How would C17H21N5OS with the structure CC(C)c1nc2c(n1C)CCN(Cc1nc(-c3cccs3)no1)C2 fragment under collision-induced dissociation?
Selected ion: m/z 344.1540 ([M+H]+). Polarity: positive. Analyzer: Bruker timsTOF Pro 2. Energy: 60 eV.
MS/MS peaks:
Major (30-100%): 135.0923 [C8H11N2+],136.0995 [C8H12N2+],151.1233 [C9H15N2+]. Moderate (5-30%): 121.0764 [C7H9N2+],137.0172 [C6H5N2S+],165.1391 [C10H17N2+],178.1343 [C10H16N3+]. Minor (0-5%): 80.0496,94.0655,108.0679 [C6H8N2+],109.0762 [C6H9N2+],110.0060,123.0921 [C7H11N2+],138.1145 [C8H14N2+],149.1075 [C9H13N2+],163.1235 [C10H15N2+],192.1495 [C11H18N3+].
CCS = 172.0
